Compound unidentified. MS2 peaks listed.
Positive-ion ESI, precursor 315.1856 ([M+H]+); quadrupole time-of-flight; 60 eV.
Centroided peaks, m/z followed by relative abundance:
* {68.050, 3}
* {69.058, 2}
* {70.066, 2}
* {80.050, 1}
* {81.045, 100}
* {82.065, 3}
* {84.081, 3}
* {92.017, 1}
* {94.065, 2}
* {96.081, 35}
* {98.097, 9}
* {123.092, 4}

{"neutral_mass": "314.1776", "precursor_ion": "C14H27N4O2S+", "fragments": "98.097 C6H12N+; 96.081 C6H10N+; 81.045 C4H5N2+", "diagnostic_ions": "84.081 = tetrahydropyridinium (piperidine type)", "formula": "C14H26N4O2S", "rdbe": "4", "groups": "tertiary amine; sulfonamide; piperidine; imidazole", "smiles": "CC(C)n1ccnc1CN1CCCC(S(=O)(=O)N(C)C)C1"}
